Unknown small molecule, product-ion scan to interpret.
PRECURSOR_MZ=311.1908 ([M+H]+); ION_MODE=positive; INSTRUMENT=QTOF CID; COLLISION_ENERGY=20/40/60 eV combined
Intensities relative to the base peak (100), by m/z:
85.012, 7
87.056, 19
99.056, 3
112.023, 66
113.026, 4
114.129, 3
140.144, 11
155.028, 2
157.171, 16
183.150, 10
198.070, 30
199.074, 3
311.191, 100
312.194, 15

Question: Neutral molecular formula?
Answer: C15H26N4OS
Question: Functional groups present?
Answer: tertiary amine; urea; piperidine; thiazole
Question: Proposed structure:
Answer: CCC1CCCCN1CCNC(=O)NCc1scnc1C
Question: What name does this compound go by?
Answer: 1-[2-(2-ethylpiperidin-1-yl)ethyl]-3-[(4-methyl-1,3-thiazol-5-yl)methyl]urea
